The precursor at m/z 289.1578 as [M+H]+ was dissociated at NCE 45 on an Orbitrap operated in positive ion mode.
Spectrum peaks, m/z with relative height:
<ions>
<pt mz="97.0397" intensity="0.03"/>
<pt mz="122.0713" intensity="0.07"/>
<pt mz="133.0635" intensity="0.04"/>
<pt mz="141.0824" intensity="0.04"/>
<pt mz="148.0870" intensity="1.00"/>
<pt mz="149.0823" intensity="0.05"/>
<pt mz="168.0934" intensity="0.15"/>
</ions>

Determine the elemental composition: C14H17FN6. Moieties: aniline nitrogen, piperazine, pyrimidine, aryl fluoride. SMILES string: C1CN(c2ncccn2)CCN1c1ncnc(CC)c1F.
